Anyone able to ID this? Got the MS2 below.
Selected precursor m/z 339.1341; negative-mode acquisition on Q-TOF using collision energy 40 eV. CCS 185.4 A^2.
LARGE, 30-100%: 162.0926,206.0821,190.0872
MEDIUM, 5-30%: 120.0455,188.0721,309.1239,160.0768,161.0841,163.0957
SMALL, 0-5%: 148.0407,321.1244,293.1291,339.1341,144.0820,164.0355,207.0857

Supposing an [M-H]- ion, M works out to 339.1341 + 1.0073 = 340.1414 Da.
formula_candidates=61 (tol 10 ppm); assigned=C19H20N2O4; error=-2.7 ppm; rdbe=11
Subformula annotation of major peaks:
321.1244 C19H17N2O3-, loss of water (H2O)
309.1239 C18H17N2O3-, loss of formaldehyde (CH2O)
206.0821 C11H12NO3-, loss of C8H7NO
190.0872 C11H12NO2-, loss of C8H7NO2
188.0721 C11H10NO2-, loss of C8H9NO2
162.0926 C10H12NO-, loss of C9H7NO3
160.0768 C10H10NO-, loss of C9H9NO3
148.0407 C8H6NO2-, loss of C11H13NO2
120.0455 C7H6NO-, loss of C12H13NO3
Candidate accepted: NC(=O)c1cccc(COC(=O)c2cc3c([nH]c2=O)CCCCC3)c1, C19H20N2O4.
